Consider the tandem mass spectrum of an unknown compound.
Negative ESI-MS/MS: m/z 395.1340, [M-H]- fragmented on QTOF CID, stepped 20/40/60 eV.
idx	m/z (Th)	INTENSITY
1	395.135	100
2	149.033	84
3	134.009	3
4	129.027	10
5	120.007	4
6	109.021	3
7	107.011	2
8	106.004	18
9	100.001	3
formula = C18H19F3N4O3
smiles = n1(C)ncc(C(=O)Nc2ccc(C)c(C(=O)N3CCOCC3)c2)c1C(F)(F)F
